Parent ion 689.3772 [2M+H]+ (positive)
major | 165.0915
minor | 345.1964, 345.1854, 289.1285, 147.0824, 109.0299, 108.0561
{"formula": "C18H24N4O3", "smiles": "c1(C(=O)N2CCC(C(=O)Nc3cn[nH]c3)C2)cc(C(C)(C)C)oc1C", "name": "1-(5-tert-butyl-2-methylfuran-3-carbonyl)-N-(1H-pyrazol-4-yl)pyrrolidine-3-carboxamide", "instrument": "Bruker timsTOF Pro 2", "collision_energy": "60 eV", "ccs": "270.7"}
